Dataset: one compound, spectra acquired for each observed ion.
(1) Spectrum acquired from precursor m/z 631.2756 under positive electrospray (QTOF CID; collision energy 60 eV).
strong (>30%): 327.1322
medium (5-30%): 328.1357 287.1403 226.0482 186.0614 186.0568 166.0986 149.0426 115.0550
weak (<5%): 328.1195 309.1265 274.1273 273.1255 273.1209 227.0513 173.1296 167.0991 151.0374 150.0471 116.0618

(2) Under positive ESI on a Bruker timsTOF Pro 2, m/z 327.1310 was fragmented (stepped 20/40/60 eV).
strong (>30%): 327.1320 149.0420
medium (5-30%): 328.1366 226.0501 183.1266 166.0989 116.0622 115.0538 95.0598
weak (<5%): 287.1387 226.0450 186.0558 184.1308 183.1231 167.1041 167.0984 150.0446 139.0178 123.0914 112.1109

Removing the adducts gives 304.1432 from 631.2756 as [2M+Na]+, 304.1418 from 327.1310 as [M+Na]+.
Formula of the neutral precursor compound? C16H20N2O4
Assign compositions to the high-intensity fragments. from the [M+Na]+ precursor, 149.0420 C6H8NNaO2+; 95.0598 C5H7N2+
Annotation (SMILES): COCC(O)CN(C)C(=O)c1ncoc1-c1ccc(C)cc1
